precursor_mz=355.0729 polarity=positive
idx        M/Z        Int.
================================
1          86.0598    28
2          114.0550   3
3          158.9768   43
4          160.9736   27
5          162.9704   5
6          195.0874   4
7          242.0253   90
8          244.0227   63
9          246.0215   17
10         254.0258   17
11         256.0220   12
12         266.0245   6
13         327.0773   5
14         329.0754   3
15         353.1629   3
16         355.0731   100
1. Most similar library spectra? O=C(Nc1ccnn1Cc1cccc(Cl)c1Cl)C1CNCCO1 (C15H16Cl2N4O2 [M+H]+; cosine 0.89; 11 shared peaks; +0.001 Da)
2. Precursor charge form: [M+H]+
3. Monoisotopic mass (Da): 354.0650
4. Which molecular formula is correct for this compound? C15H16Cl2N4O2
5. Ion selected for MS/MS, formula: C15H17Cl2N4O2+
6. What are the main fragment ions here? 266.0245 C12H10Cl2N3+, 254.0258 C11H10Cl2N3+, 242.0253 C10H10Cl2N3+, 158.9768 C7H5Cl2+, 86.0598 C4H8NO+
7. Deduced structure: c1cnn(Cc2ccc(Cl)cc2Cl)c1NC(=O)C1CNCCO1
8. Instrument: Bruker timsTOF Pro 2
9. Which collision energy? 20 eV
10. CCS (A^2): 179.8
